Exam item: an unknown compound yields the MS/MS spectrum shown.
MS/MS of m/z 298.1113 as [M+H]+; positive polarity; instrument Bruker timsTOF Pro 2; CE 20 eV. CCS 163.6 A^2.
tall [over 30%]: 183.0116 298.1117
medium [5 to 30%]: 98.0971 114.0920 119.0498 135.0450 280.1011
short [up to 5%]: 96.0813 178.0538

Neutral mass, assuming [M+H]+: 298.1113 - 1.0073 = 297.1040 Da.
Of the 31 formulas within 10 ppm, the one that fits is C14H19NO4S (+1.8 ppm, RDBE 6).
The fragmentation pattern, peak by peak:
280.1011 C14H18NO3S+, loss of water (H2O)
183.0116 C8H7O3S+, loss of C6H13NO
119.0498 C8H7O+, loss of C6H13NO3S
114.0920 C6H12NO+, loss of C8H8O3S
98.0971 C6H12N+, loss of C8H8O4S
Matched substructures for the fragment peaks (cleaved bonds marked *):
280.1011 *CC1CN(S(=O)(=O)c2ccc3c(c2)CCO3)CC1C
183.0116 *S(=O)(=O)c1ccc2c(c1)CCO2
119.0498 *c1ccc2c(c1)CCO2
114.0920 *N1CC(C)C(CO)C1
Confirmed: c12cc(S(=O)(=O)N3CC(C)C(CO)C3)ccc1OCC2 (C14H19NO4S).
